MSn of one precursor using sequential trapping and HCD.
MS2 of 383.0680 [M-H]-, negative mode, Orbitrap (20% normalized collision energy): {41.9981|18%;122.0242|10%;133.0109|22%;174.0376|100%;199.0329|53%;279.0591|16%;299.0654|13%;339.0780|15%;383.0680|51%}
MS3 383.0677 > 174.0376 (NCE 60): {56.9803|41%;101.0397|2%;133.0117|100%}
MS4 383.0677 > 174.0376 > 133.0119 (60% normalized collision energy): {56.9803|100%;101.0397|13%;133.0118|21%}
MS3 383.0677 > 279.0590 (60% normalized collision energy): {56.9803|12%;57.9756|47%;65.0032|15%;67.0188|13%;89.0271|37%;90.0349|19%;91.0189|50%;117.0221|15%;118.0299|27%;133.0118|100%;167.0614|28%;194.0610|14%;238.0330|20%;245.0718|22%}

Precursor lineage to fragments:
C17H14F3N2O3S- -(C10H8FNOS)-> C7H6F2NO2-
{"formula": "C17H15F3N2O3S", "smiles": "Cc1nc(-c2ccccc2)c(C(=O)N2CC(C(=O)O)C(C(F)(F)F)C2)s1"}
